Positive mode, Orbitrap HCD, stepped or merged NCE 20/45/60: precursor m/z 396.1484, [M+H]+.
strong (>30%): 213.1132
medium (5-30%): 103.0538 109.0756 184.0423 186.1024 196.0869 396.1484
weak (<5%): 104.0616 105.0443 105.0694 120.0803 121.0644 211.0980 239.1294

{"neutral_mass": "395.1416", "formula": "C20H21N5O2S", "smiles": "CC(Nc1nc(-c2cccnc2)nc2c1CCC2)c1cccc(S(N)(=O)=O)c1"}
